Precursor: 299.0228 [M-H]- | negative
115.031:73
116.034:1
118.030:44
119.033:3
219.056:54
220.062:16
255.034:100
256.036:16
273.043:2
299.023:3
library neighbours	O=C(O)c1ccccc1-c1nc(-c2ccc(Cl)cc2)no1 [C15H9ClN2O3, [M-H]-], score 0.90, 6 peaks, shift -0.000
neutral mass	300.0302
candidate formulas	C15H9ClN2O3 (-0.3 ppm), C8H14ClF4O3P (-1.5 ppm), C11H10FN2O5P (-3.5 ppm), C12H10ClFN2O4 (-4.1 ppm); 67 CHNOPSFCl formulas within 10 ppm
formula	C15H9ClN2O3
smiles	O=C(O)c1ccccc1-c1nc(-c2cccc(Cl)c2)no1
instrument	Bruker timsTOF Pro 2
collision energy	20/40/60 eV combined
ccs	172.7
